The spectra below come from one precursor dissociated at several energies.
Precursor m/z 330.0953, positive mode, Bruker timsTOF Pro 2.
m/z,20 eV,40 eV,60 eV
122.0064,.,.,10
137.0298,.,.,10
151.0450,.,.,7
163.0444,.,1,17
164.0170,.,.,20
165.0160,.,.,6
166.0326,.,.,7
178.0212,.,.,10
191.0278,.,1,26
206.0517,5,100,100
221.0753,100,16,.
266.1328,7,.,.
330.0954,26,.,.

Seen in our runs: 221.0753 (C11H13N2OS+) tops the low-energy scan, 206.0517 (C10H10N2OS+) tops the high-energy scan.
Adduct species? [M+H]+. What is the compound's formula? C13H19N3O3S2. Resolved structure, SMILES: CN(C)S(=O)(=O)Cc1nc2sc(C(C)(C)C)cc2c(=O)[nH]1. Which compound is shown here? 1-{6-tert-butyl-4-oxo-3H,4H-thieno[2,3-d]pyrimidin-2-yl}-N,N-dimethylmethanesulfonamide.
